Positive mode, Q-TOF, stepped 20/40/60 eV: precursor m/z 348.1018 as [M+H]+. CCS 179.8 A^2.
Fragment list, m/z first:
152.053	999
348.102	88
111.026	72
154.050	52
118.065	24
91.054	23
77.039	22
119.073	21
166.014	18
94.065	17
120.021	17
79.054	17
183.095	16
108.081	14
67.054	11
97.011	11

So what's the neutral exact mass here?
347.0940
Annotated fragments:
152.053 C8H10NS+
Note: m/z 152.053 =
C8H10NS+
To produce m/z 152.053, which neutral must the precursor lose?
C8H8N2O4
What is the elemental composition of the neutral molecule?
C16H17N3O4S
Annotated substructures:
amide; phenol; nitro; benzene ring; thiazole
What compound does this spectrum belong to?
2-hydroxy-N-methyl-3-nitro-N-[(4,5,6,7-tetrahydro-1,3-benzothiazol-2-yl)methyl]benzamide
Structure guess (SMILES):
CN(Cc1nc2c(s1)CCCC2)C(=O)c1cccc([N+](=O)[O-])c1O
